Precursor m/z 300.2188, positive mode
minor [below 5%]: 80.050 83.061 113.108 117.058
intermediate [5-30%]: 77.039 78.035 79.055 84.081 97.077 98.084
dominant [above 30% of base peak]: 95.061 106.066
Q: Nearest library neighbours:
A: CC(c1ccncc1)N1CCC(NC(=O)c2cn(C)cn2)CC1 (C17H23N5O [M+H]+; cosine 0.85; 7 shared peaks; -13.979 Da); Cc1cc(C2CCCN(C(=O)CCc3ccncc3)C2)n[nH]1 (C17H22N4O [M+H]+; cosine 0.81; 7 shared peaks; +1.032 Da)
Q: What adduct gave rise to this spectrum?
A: [M+H]+
Q: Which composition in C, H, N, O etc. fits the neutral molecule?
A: C17H25N5
Q: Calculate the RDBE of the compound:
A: 8
Q: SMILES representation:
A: CC1CN(C(C)c2cccnc2)CCN1Cc1nccn1C
Q: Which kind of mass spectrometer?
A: Bruker timsTOF Pro 2
Q: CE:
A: 60 eV
Q: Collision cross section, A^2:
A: 169.6
